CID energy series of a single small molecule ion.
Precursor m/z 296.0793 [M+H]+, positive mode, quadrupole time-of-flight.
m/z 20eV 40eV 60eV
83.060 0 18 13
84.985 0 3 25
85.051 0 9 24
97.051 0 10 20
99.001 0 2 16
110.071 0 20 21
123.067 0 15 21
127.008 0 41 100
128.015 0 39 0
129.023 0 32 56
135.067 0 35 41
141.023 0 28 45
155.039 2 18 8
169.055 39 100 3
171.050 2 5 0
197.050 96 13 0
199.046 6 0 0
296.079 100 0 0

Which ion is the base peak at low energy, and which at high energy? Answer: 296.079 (C9H13F3N5OS+) and 127.008 (C3H3N4S+), respectively.
Fragments	197.050 C7H9N4OS+; 169.055 C6H9N4S+; 155.039 C5H7N4S+; 141.023 C4H5N4S+; 129.023 C3H5N4S+; 127.008 C3H3N4S+; 123.067 C5H7N4+; 110.071 C5H8N3+
Formula	C9H12F3N5OS
Smiles	C=CCn1c(N)nnc1SCC(=O)NCC(F)(F)F
